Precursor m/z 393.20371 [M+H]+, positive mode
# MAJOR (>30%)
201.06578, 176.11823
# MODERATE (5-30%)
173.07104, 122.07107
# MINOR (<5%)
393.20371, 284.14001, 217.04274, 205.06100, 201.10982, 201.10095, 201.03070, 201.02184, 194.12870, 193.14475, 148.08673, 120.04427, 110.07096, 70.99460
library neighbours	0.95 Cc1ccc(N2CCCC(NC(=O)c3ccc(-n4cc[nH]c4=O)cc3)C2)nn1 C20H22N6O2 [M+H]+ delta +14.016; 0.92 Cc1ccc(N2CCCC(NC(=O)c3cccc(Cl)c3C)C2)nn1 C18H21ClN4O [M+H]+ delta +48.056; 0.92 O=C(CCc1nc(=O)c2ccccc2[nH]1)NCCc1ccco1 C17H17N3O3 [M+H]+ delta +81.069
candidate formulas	C18H33FN2O2S2 (-0.8 ppm), C21H24N6O2 (+0.9 ppm), C12H31Cl2FN8O (-4.5 ppm); 44 CHNOPSFCl formulas within 5 ppm
formula	C21H24N6O2
fragments	201.06578 C11H9N2O2+, 176.11823 C10H14N3+, 173.07104 C10H9N2O+, 148.08673 C8H10N3+, 122.07107 C6H8N3+
smiles	Cc1ccc(N2CCCC(NC(=O)c3ccc(-n4c(C)c[nH]c4=O)cc3)C2)nn1
instrument	Orbitrap ID-X
collision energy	45% (normalized)
